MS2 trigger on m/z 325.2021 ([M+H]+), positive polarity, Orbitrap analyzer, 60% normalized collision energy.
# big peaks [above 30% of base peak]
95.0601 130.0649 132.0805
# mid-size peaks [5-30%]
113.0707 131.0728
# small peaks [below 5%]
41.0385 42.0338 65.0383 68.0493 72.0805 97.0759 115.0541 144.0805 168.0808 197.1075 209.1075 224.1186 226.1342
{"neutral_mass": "324.1950", "formula": "C19H24N4O", "groups": "amide, tertiary amine, benzene ring, pyrrolidine, pyrazole", "smiles": "Cc1cc(CN2Cc3ccccc3CC2C(=O)N2CCCC2)n[nH]1"}
